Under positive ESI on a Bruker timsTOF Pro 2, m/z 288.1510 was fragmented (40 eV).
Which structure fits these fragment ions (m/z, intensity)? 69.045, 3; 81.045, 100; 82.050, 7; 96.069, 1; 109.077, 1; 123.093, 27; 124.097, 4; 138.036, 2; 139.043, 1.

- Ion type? [M+H]+
- Which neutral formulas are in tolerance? C16H18FN3O (+1.2 ppm), C10H20F3N3O3 (-6.8 ppm), C11H21N5O2S (+7.4 ppm), C10H23ClFN3O3 (+8.8 ppm); 17 CHNOPSFCl formulas within 10 ppm
- Write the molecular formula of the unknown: C16H18FN3O
- Formula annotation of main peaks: 81.045 C4H5N2+; 69.045 C3H5N2+
- Structural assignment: C#CCOc1cc(F)ccc1NCc1nccn1C(C)C
- Identify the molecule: 4-fluoro-2-(prop-2-yn-1-yloxy)-N-{[1-(propan-2-yl)-1H-imidazol-2-yl]methyl}aniline
